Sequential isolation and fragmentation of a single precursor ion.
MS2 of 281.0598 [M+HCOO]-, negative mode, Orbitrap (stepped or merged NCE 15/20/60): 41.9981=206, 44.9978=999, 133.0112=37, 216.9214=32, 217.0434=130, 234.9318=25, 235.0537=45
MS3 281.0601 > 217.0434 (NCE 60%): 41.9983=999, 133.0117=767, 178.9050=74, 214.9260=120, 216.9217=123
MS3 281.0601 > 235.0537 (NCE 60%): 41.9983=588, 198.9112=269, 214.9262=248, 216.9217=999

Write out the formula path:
C12H13N2O4S- -(CH4O3)-> C11H9N2OS-
C12H13N2O4S- -(CH2O2)-> C11H11N2O2S-
1. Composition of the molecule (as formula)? C11H12N2O2S
2. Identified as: Zileuton
3. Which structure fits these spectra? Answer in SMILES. CC(c1cc2ccccc2s1)N(O)C(N)=O
